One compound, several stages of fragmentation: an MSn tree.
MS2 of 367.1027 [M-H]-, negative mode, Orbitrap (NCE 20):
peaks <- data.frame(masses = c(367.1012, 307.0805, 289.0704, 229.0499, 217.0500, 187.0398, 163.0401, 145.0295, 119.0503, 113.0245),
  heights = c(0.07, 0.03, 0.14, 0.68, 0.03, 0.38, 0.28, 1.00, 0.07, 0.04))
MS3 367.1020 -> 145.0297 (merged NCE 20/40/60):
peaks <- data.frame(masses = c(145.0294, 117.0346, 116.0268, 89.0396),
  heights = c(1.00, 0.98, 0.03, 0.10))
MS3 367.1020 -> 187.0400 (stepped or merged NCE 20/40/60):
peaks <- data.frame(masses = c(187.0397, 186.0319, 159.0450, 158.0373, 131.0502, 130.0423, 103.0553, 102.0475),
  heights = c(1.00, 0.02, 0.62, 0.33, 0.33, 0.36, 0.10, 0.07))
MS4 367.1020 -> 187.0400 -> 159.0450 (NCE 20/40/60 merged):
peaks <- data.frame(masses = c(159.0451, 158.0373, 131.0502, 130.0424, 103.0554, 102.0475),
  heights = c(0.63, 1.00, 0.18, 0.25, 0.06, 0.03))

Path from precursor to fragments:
C17H19O9- -(C8H14O7)-> C9H5O2-
C17H19O9- -(C6H12O6)-> C11H7O3- -(CO)-> C10H7O2-
Predicted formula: C17H20O9. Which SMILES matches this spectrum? CC(=O)OC1C(O)C(CO)OC(O)C1OC(=O)C=Cc1ccc(O)cc1.
